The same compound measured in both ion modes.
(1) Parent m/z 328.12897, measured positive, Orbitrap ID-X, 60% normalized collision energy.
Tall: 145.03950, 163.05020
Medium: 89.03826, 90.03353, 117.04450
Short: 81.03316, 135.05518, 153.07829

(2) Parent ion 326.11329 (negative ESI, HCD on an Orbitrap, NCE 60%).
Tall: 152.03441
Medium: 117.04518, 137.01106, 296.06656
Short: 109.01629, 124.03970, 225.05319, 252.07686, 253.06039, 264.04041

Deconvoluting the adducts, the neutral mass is 327.1217 from 328.12897 as [M+H]+, 327.1206 from 326.11329 as [M-H]-.
Q: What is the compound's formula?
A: C17H17N3O4
Q: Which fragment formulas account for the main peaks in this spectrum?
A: from the [M-H]- precursor, 296.06656 C15H10N3O4-; 252.07686 C14H10N3O2-; 117.04518 C7H5N2-
Q: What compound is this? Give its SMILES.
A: N(C(=O)c1n[nH]c2ccccc12)c1cc(OC)c(OC)c(OC)c1
Q: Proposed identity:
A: N-(3,4,5-trimethoxyphenyl)-1H-indazole-3-carboxamide
